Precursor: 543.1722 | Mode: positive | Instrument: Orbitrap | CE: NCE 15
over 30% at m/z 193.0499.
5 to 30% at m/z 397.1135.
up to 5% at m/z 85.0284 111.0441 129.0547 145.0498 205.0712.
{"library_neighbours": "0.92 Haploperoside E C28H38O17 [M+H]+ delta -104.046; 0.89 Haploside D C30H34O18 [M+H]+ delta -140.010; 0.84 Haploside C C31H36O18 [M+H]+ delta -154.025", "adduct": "[M+H]+", "neutral_mass": "542.1636", "formula": "C24H30O14", "fragments": "397.1135 C18H21O10+; 193.0499 C10H9O4+", "neutral_losses": "C6H10O4 (an anhydro-deoxyhexose) to 397.1135", "smiles": "C1(C)OC(OCC2OC(Oc3cc4oc(=O)ccc4cc3OC)C(O)C(OC(C)=O)C2O)C(O)C(O)C1O"}
